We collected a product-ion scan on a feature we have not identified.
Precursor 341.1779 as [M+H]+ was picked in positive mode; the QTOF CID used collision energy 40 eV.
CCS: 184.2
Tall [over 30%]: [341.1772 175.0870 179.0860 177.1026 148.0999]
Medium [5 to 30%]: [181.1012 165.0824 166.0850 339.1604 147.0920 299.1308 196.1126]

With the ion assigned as [M+H]+, the free molecule has mass 341.1779 - 1.0073 = 340.1706.
Within 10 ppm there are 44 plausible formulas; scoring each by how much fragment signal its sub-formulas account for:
C11H23ClF2N8 +1.2 ppm, 89%
C16H22F2N4O2 -1.3 ppm, 66%
C19H21FN4O +2.0 ppm, 100%
C9H19F3N10O +3.2 ppm, 93%
C14H24N6O2S +7.3 ppm, 70%
best_formula=C19H21FN4O ppm_error=+2.0 rdbe=11
Fragment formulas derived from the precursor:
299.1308 C16H16FN4O+, loss of C3H6
177.1026 C10H13N2O+, loss of C9H9FN2
175.0870 C10H11N2O+, loss of C9H11FN2
165.0824 C9H10FN2+, loss of C10H12N2O
148.0999 C9H12N2+, loss of C10H10FN2O
147.0920 C9H11N2+, loss of C10H11FN2O
Fragmentation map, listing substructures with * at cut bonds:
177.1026 *C(=O)c1ccc(N2CCCC2)nc1
175.0870 *C(=O)c1ccc(N2CCCC2)nc1
165.0824 *N1CCN(C)c2ccc(F)cc21
148.0999 *c1ccc(N2CCCC2)nc1
The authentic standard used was 6-fluoro-1-methyl-4-[6-(pyrrolidin-1-yl)pyridine-3-carbonyl]-1,2,3,4-tetrahydroquinoxaline, C19H21FN4O, SMILES N1(C(=O)c2ccc(N3CCCC3)nc2)CCN(C)c2ccc(F)cc21.
